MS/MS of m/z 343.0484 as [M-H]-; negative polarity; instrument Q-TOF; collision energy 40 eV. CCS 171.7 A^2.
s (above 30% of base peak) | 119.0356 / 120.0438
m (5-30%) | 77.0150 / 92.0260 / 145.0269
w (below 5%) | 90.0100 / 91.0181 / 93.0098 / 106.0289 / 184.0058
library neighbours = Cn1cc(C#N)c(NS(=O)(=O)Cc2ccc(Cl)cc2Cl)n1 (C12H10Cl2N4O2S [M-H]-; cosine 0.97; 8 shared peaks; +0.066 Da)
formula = C13H11F3N4O2S
precursor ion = C13H10F3N4O2S-
fragments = 145.0269 C7H4F3-, 119.0356 C5H3N4-, 92.0260 C4H2N3-, 90.0100 C4N3-, 77.0150 C4HN2-
name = N-(4-cyano-1-methyl-1H-pyrazol-3-yl)-1-[2-(trifluoromethyl)phenyl]methanesulfonamide
smiles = Cn1cc(C#N)c(NS(=O)(=O)Cc2ccccc2C(F)(F)F)n1
